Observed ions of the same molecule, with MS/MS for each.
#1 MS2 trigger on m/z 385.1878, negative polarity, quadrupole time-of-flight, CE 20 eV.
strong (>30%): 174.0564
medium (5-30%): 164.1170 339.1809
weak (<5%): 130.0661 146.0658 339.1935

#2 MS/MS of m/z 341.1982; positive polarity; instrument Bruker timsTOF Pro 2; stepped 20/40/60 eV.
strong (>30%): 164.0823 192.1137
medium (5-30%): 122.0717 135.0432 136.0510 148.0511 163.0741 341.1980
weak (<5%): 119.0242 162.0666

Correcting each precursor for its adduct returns 340.1896 from 385.1878 as [M+HCOO]-; 340.1909 from 341.1982 as [M+H]+.
{"formula": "C19H24N4O2", "fragments": "from the [M+H]+ precursor, 192.1137 C10H14N3O+; 164.0823 C8H10N3O+; 148.0511 C7H6N3O+; 136.0510 C6H6N3O+; 122.0717 C6H8N3+", "smiles": "CCN(CC)c1ccc(NC(=O)NC2c3ccccc3CC2O)cn1"}
